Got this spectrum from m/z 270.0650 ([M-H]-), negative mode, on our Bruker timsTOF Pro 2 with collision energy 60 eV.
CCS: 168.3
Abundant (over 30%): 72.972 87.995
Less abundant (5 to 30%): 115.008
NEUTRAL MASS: 271.0724
CANDIDATE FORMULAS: C11H14ClN3O3 (-0.3 ppm), C10H11F2N5S (+7.2 ppm), C12H17NO2S2 (+8.1 ppm), C17H9N3O (-8.4 ppm); 28 CHNOPSFCl formulas within 10 ppm
FORMULA: C11H14ClN3O3
PRECURSOR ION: C11H13ClN3O3-
FRAGMENTS: 115.008 C4H4ClN2-
SMILES: Cn1ncc(Cl)c1C(=O)N1CCCC(C(=O)O)C1
